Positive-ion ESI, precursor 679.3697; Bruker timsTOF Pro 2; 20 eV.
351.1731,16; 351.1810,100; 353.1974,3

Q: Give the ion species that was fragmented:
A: [2M+Na]+
Q: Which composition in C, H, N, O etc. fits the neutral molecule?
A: C18H24N4O2
